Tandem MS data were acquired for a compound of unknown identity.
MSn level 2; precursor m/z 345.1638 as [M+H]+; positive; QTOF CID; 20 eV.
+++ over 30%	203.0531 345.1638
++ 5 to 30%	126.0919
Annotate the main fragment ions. 203.0531 C12H11OS+, 126.0919 C7H12NO+
Elemental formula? C19H24N2O2S
Structural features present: amide; methoxy; tertiary amine; benzene ring; piperidine; thiophene
Report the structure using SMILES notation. COc1ccc(-c2ccc(CNC(=O)C3CCN(C)CC3)s2)cc1
Name: N-{[5-(4-methoxyphenyl)thiophen-2-yl]methyl}-1-methylpiperidine-4-carboxamide
